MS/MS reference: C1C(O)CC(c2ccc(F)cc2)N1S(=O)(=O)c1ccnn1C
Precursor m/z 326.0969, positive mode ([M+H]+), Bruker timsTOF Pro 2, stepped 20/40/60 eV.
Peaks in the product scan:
[81.045,105] C4H5N2+|[82.052,73] C4H6N2+|[83.061,108] C4H7N2+|[115.054,41] C9H7+|[135.061,49] C9H8F+|[145.007,164] C4H5N2O2S+|[147.023,67]|[162.072,71] C10H9FN+|[204.044,317]|[308.087,142] C14H15FN3O2S+|[326.097,999] C14H17FN3O3S+
